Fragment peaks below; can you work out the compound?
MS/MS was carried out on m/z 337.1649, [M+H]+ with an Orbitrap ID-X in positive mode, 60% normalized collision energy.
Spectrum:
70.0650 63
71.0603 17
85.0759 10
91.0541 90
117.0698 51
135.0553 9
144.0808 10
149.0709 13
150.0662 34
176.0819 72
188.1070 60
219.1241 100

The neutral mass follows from [M+H]+ as 337.1649 - 1.0073 = 336.1576 Da.
At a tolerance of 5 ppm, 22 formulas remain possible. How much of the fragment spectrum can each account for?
C12H17FN10O +1.6 ppm, 100%
C19H20N4O2 -3.0 ppm, 100%
C10H22FN8O2P -3.3 ppm, 100%
Parsimony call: C19H20N4O2 (-3.0 ppm, RDBE 12) beats C12H17FN10O, which covers the fragments equally but needs more heteroatom kinds.
Explaining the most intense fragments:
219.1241 C11H15N4O+, loss of C8H6O
188.1070 C12H14NO+, loss of C7H7N3O
176.0819 C9H10N3O+, loss of C10H11NO
150.0662 C7H8N3O+, loss of C12H13NO
91.0541 C7H7+, loss of C12H14N4O2; benzyl/tropylium
85.0759 C4H9N2+, loss of C15H12N2O2
70.0650 C4H8N+, loss of C15H13N3O2
Annotated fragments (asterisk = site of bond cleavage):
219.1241 *N1CCN(c2nc3nc(C)ccc3o2)CC1
188.1070 *CCN(CC*)C(=O)Cc1ccccc1
150.0662 *N(*)c1nc2nc(C)ccc2o1
91.0541 *Cc1ccccc1
The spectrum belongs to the C19H20N4O2 compound Cc1ccc2oc(N3CCN(C(=O)Cc4ccccc4)CC3)nc2n1.
